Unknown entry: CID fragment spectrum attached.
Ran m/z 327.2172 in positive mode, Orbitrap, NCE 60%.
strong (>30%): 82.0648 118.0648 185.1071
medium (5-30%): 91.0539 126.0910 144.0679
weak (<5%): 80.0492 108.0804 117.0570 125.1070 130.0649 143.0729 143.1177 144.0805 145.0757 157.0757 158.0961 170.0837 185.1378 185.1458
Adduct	[M+H]+
Formula	C19H26N4O
Smiles	CCC(NC(=O)CCC1CCNC1)c1ncc(-c2ccccc2)[nH]1
